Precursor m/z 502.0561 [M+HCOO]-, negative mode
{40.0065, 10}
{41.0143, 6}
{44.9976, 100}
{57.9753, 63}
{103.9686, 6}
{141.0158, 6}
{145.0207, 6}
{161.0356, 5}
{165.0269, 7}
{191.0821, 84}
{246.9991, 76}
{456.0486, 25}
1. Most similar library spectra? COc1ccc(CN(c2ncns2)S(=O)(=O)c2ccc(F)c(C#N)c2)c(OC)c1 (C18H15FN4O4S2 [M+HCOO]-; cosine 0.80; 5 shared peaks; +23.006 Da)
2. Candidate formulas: C18H17F2N3O5S2 (+0.3 ppm), C16H19F3NO7PS (+1.5 ppm), C10H16ClF4N7O5S (+4.5 ppm); 173 CHNOPSFCl formulas within 5 ppm
3. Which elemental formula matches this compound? C18H17F2N3O5S2
4. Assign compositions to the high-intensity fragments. 456.0486 C18H16F2N3O5S2-; 141.0158 C7H3F2O-
5. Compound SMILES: COc1ccc(CN(c2ncns2)S(=O)(=O)c2cc(F)c(CO)cc2F)c(OC)c1
6. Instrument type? Orbitrap ID-X, MSn scans merged into one pseudo-MS2
7. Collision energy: NCE 15/20/40/60 merged
